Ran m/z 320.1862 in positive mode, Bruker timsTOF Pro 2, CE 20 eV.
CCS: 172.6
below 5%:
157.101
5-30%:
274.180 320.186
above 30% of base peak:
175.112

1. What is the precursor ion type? [M+H]+
2. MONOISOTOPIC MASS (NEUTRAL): 319.1784
3. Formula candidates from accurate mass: C18H25NO4 (+1.8 ppm), C11H22F5N5 (-1.9 ppm), C12H26N5O3P (+5.0 ppm); 20 CHNOPSFCl formulas within 10 ppm
4. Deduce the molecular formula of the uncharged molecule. C18H25NO4
5. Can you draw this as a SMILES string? CC(C)(C)Cc1ccccc1C(=O)N1CCOC(C)(C(=O)O)C1
